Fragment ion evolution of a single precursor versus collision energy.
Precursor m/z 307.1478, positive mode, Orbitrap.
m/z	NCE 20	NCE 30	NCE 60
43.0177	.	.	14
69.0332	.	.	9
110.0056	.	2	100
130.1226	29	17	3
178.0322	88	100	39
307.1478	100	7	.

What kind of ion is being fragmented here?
[M+H]+
Elemental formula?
C16H22N2O2S
Annotated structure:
Cc1oc(-c2cccs2)nc1CN1CCCC(CCO)C1
